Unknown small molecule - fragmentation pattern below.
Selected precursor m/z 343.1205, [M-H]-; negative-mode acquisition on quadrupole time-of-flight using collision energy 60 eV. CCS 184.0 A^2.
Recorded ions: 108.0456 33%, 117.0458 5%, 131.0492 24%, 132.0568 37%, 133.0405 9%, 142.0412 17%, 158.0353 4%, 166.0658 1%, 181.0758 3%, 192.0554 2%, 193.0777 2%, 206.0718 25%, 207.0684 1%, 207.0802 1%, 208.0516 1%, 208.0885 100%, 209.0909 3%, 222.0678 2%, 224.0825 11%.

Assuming [M-H]-, what neutral mass results? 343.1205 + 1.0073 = 344.1278 Da.
Formula: C20H16N4O2, +1.3 ppm, RDBE 15 (one of 74 candidates at 10 ppm).
Explained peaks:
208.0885 C13H10N3-, loss of C7H5NO2
206.0718 C13H8N3-, loss of C7H7NO2
142.0412 C8H4N3-, loss of C12H11NO2
133.0405 C7H5N2O-, loss of C13H10N2O
132.0568 C7H6N3-, loss of C13H9NO2
117.0458 C7H5N2-, loss of C13H10N2O2
108.0456 C6H6NO-, loss of C14H9N3O
What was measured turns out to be Cc1cc(=O)[nH]cc1C(=O)Nc1nc2ccccc2n1-c1ccccc1, i.e. C20H16N4O2.
